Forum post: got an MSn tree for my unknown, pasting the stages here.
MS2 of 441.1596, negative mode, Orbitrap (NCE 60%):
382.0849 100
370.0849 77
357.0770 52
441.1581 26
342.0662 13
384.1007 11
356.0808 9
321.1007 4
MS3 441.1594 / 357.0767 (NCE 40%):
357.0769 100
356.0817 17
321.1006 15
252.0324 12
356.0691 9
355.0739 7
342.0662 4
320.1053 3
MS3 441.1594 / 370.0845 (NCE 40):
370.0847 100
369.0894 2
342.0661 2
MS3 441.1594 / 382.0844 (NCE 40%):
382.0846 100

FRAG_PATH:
C25H22ClN6-, minus C5H10N gives C20H12ClN5-
C25H22ClN6-, minus C4H9N gives C21H13ClN5-
C25H22ClN6-, minus C3H9N gives C22H13ClN5-
adduct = [M-H]-
formula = C25H23ClN6
class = Benzimidazoles / Phenylbenzimidazoles
smiles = CN1CCN(c2ccc3nc(-c4ccc5nc(-c6ccc(Cl)cc6)[nH]c5c4)[nH]c3c2)CC1
name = 2'-(4-Chlorophenyl)-6-(4-methylpiperazin-1-yl)-1H,3'H-2,5'-bibenzimidazole
